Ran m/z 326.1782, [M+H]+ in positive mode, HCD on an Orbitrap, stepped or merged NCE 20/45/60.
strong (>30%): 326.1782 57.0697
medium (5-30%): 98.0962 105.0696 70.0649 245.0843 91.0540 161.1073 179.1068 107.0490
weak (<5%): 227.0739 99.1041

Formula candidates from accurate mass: C17H27NO3S (-0.7 ppm), C15H21F2N5O (-1.5 ppm), C11H28N5O2PS (+2.4 ppm), C14H25F2NO5 (+2.6 ppm), C10H27N7OS2 (-2.9 ppm); 12 CHNOPSFCl formulas within 5 ppm
Formula: C17H27NO3S
Functional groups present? methoxy; sulfonamide; benzene ring
Suggested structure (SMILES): COc1ccc(S(=O)(=O)N2CCCCCC2)cc1C(C)(C)C
